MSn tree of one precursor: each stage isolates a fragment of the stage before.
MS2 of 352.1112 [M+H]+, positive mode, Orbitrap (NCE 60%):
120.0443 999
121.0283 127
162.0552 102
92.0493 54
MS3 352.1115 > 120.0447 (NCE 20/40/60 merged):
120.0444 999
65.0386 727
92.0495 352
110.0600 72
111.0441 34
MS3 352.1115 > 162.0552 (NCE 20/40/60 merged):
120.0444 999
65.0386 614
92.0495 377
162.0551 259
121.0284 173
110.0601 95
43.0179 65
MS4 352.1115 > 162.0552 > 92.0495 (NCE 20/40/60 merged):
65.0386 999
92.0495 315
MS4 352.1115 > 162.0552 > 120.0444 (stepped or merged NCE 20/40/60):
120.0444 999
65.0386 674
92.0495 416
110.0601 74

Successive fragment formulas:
C19H18N3O2S+ -(C12H12N2OS)-> C7H6NO+
C19H18N3O2S+ -(C10H10N2S)-> C9H8NO2+ -(C3H2O2)-> C6H6N+
C19H18N3O2S+ -(C10H10N2S)-> C9H8NO2+ -(C2H2O)-> C7H6NO+
Question: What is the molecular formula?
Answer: C19H17N3O2S
Question: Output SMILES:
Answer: CC(=O)Nc1ccc(C(=O)Nc2cc(-c3cccs3)ccc2N)cc1
Question: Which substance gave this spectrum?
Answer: 4-(Acetylamino)-N-[2-amino-5-(2-thienyl)phenyl]benzamide
